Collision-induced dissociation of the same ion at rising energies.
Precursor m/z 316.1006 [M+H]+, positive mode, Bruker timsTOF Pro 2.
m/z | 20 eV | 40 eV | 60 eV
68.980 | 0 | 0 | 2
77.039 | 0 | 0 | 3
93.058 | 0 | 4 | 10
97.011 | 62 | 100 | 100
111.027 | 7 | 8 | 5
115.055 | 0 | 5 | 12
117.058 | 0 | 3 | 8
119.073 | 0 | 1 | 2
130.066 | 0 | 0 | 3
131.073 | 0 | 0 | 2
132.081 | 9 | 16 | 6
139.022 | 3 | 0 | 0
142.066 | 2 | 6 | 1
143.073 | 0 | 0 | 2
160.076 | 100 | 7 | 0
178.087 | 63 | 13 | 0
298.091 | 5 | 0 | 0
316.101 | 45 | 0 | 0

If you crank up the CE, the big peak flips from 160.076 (C10H10NO+) to 97.011 (C5H5S+).
Formula	C17H17NO3S
Smiles	O=C(CCc1cccs1)Nc1ccc(C2CC2C(=O)O)cc1
